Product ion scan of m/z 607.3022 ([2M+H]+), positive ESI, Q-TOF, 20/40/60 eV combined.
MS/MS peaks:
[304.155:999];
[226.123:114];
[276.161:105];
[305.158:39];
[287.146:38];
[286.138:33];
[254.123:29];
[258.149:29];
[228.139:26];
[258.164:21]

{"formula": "C17H21NO4", "precursor_ion": "C34H43N2O8+", "fragments": "304.155 C17H22NO4+, 276.161 C16H22NO3+, 226.123 C15H16NO+", "rdbe": "8", "smiles": "COCC1(C(=O)O)CCCN(C(=O)C2Cc3ccccc32)C1", "name": "1-{bicyclo[4.2.0]octa-1,3,5-triene-7-carbonyl}-3-(methoxymethyl)piperidine-3-carboxylic acid"}
